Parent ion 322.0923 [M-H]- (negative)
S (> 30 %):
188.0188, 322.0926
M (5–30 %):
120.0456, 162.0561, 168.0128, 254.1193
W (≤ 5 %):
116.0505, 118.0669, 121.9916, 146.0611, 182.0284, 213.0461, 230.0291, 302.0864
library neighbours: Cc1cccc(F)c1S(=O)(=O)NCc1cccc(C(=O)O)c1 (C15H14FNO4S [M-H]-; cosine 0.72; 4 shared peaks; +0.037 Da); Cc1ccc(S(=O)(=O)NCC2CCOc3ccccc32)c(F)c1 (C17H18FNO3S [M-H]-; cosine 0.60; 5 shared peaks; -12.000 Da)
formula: C16H18FNO3S
smiles: O=S(=O)(Cc1ccccc1F)NC(CO)Cc1ccccc1
name: 1-(2-fluorophenyl)-N-[(2R)-1-hydroxy-3-phenylpropan-2-yl]methanesulfonamide
instrument: Bruker timsTOF Pro 2
collision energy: 20 eV
ccs: 172.0
